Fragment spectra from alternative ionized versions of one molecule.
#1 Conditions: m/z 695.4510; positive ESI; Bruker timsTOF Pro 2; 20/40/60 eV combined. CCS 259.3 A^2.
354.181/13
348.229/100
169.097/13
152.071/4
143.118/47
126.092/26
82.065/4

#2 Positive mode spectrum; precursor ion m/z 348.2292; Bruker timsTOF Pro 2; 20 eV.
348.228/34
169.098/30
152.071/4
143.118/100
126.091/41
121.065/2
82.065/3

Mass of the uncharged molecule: 347.2219 from 695.4510 as [2M+H]+; 347.2219 from 348.2292 as [M+H]+.
Composition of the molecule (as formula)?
C19H29N3O3
MS2 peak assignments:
from the [M+H]+ precursor, 169.098 C8H13N2O2+, 152.071 C8H10NO2+, 143.118 C7H15N2O+, 126.091 C7H12NO+
Write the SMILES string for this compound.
COc1ccc(CCC(C)NC(=O)N2CCC(CC(N)=O)CC2)cc1
